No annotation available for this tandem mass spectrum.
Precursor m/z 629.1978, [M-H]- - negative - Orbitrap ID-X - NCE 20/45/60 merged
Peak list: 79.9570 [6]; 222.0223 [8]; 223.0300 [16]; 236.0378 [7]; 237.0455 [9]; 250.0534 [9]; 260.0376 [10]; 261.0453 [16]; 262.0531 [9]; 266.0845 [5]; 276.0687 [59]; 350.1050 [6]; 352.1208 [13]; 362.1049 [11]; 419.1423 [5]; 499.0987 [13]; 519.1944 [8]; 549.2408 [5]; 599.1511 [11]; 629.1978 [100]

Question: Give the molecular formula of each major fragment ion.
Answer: 599.1511 C29H31N2O8S2-, 499.0987 C24H23N2O6S2-, 276.0687 C14H14NO3S-
Question: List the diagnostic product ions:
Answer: 79.9570 = SO3 radical anion
Question: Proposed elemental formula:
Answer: C31H38N2O8S2
Question: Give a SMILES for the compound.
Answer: CCN1C(=CC=CC2=[N+](CCCCCC(=O)O)c3ccc(S(=O)(=O)O)cc3C2(C)C)C(C)(C)c2cc(S(=O)(=O)[O-])ccc21
